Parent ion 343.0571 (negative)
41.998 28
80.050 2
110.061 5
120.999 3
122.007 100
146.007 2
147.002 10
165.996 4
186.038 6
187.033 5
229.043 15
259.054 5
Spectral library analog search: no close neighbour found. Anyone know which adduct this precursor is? [M-H]-. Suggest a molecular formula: C14H14F2N2O4S. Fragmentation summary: 122.007 C6H4NS-; 110.061 C6H8NO-; 41.998 CNO-. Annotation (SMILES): O=C(NC1CCOCCC1(F)F)c1cc2sc(C(=O)O)cc2[nH]1. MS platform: Orbitrap ID-X. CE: 60% (normalized).
